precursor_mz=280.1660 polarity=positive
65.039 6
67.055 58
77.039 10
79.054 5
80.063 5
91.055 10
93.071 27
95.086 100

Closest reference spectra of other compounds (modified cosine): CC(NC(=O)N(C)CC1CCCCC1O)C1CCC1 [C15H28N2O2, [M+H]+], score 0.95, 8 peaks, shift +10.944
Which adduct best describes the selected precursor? [M+H]+
Neutral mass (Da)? 279.1583
Formula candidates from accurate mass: C14H21N3O3 (+1.5 ppm), C12H23F2N3S (+2.3 ppm), C13H26ClNO3 (-5.0 ppm), C12H18FN7 (-7.3 ppm); 10 CHNOPSFCl formulas within 10 ppm
Chemical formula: C14H21N3O3
Substructures: amide; methoxy
Please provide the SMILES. COCCC1(C(=O)Nc2nccn(C)c2=O)CCCC1
Instrument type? Bruker timsTOF Pro 2
Collision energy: 60 eV
CCS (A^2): 163.1
